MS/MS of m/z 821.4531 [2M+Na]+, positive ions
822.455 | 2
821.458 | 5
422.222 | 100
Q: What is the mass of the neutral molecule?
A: 399.2322
Q: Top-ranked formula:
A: C23H30FN3O2
Q: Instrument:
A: Bruker timsTOF Pro 2
Q: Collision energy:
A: 20/40/60 eV combined
Q: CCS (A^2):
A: 286.6
